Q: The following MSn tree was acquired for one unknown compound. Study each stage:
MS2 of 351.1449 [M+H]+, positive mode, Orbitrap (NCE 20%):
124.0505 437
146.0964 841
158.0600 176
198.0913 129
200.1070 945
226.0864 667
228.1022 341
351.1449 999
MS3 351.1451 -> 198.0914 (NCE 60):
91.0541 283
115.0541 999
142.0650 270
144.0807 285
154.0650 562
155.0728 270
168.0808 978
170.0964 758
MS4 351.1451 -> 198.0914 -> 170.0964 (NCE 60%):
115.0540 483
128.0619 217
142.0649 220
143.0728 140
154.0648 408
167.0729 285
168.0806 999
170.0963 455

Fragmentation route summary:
C19H19N4O3+ -(C6H7N3O2)-> C13H12NO+ -(CO)-> C12H12N+
Formula: C19H18N4O3
Smiles: Cc1nc(-c2noc(C3CC(=O)N(c4ccc5c(c4)CCC5)C3)n2)co1
